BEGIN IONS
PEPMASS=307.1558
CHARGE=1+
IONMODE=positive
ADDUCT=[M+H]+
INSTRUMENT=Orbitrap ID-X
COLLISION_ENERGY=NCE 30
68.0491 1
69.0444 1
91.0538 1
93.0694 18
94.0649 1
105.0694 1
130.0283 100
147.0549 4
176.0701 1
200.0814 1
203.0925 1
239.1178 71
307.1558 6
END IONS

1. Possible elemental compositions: C10H20ClFN8 (+0.6 ppm), C18H18N4O (+1.5 ppm), C7H21ClF2N8O (-3.2 ppm); 14 CHNOPSFCl formulas within 5 ppm
2. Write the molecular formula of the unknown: C18H18N4O
3. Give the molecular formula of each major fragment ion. 239.1178 C15H15N2O+; 130.0283 C8H4NO+; 93.0694 C7H9+
4. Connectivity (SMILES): N#Cc1cccc(C(=O)N2C3CCC2CC(n2cccn2)C3)c1
